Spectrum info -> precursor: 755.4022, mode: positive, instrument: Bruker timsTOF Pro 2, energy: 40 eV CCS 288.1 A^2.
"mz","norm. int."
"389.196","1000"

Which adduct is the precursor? [2M+Na]+
Candidate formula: C21H26N4O2
Major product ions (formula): 389.196 C21H26N4NaO2+
